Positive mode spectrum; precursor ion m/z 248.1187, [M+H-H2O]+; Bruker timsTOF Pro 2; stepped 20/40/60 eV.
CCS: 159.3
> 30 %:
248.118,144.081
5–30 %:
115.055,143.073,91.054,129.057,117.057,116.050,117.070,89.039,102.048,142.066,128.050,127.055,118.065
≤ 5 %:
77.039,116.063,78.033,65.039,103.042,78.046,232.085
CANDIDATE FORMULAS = C16H15N3O (+1.8 ppm), C8H16F5N3O (+2.4 ppm), C13H16FN3O2 (-2.5 ppm), C14H20NO2P (-4.4 ppm), C9H12FN9 (+7.6 ppm); 12 CHNOPSFCl formulas within 10 ppm
FORMULA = C16H15N3O
FRAGMENTS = 144.081 C10H10N+; 143.073 C10H9N+; 142.066 C10H8N+; 129.057 C9H7N+; 128.050 C9H6N+; 117.057 C8H7N+; 116.050 C8H6N+; 115.055 C9H7+
DIAGNOSTIC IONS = 77.039 = phenyl
SMILES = CCn1ccc2cc(NC(=O)c3ccccn3)ccc21
NAME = N-(1-ethyl-1H-indol-5-yl)pyridine-2-carboxamide
